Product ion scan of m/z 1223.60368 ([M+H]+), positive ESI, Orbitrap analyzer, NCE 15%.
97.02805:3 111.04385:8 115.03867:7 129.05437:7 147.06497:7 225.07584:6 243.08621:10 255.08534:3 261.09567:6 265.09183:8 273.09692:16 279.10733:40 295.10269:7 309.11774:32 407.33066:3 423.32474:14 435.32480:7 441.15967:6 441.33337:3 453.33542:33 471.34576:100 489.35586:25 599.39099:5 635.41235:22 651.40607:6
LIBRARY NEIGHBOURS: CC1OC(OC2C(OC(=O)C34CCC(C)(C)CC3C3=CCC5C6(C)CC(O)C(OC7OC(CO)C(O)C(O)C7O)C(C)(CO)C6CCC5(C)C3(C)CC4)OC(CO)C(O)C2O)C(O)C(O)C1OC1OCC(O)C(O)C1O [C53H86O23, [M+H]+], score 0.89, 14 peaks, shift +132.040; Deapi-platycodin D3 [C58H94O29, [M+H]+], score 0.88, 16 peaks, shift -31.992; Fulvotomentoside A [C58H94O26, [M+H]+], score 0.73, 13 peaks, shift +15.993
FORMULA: C58H94O27
FRAGMENTS: 309.11774 C12H21O9+; 279.10733 C11H19O8+; 273.09692 C12H17O7+; 243.08621 C11H15O6+; 129.05437 C6H9O3+
SMILES: CC1OC(OC2C(OC(=O)C34CCC(C)(C)CC3C3=CCC5C6(C)CC(O)C(OC7OC(CO)C(O)C(O)C7O)C(C)(CO)C6CCC5(C)C3(C)CC4)OC(CO)C(O)C2O)C(O)C(OC2OCC(O)(CO)C2O)C1OC1OCC(O)C(O)C1O
NAME: Polygalasaponin V
